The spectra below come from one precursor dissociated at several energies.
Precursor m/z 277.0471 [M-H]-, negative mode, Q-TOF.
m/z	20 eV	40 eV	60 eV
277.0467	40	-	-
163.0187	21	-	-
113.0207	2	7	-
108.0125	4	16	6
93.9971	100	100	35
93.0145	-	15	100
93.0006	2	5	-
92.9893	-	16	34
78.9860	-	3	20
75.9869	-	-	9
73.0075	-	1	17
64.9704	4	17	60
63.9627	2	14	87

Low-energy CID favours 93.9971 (CH4NO2S-), whereas high-energy CID favours 93.0145 (C6H2F-).
{"fragments": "163.0187 C4H7N2O3S-, 108.0125 C2H6NO2S-, 93.9971 CH4NO2S-, 93.0145 C6H2F-, 92.9893 CH3NO2S-, 78.9860 CH3O2S-, 73.0075 C6H-, 64.9704 HO2S-", "formula": "C10H12F2N2O3S", "smiles": "CNS(=O)(=O)CCNC(=O)c1ccc(F)cc1F"}
